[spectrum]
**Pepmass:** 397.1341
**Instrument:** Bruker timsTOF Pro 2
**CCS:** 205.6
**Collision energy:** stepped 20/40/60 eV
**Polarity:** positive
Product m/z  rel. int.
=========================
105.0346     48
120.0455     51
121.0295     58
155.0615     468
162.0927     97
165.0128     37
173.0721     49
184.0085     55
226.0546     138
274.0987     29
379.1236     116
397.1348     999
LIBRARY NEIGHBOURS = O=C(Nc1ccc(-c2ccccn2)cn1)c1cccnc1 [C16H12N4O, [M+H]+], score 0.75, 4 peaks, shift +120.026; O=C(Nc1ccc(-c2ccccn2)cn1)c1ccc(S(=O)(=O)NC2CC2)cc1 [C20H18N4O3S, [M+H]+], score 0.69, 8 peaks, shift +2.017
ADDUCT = [M+H]+
NEUTRAL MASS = 396.1256
FORMULA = C20H20N4O3S
FRAGMENTS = 379.1236 C20H19N4O2S+; 226.0546 C10H12NO3S+; 184.0085 C7H6NO3S+; 155.0615 C10H7N2+; 120.0455 C7H6NO+; 105.0346 C7H5O+
NEUTRAL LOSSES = H2O (water) to 379.1236
DIAGNOSTIC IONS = 105.0346 = benzoyl
RDBE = 13
SMILES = c1(S(=O)(=O)NC(C)C)ccc(C(=O)Nc2ccc(-c3ccccn3)cn2)cc1
